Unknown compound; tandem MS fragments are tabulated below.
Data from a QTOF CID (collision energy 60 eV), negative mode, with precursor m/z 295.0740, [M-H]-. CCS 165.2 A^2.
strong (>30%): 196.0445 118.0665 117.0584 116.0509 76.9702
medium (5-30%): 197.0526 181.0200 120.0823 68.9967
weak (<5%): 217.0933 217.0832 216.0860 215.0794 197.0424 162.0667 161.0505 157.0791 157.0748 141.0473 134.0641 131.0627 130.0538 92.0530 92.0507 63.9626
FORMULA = C11H15F3N2O2S
SMILES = CC(NCC(F)(F)F)c1cccc(NS(C)(=O)=O)c1
